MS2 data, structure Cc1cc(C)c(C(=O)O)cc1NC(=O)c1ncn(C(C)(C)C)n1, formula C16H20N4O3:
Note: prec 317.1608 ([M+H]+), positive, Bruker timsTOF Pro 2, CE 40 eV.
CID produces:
strong (>30%): 174.055
medium (5-30%): 96.020 146.060 215.093 243.088
weak (<5%): 118.065 120.081 121.065 148.076 197.083 225.077
Collision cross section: 184.9
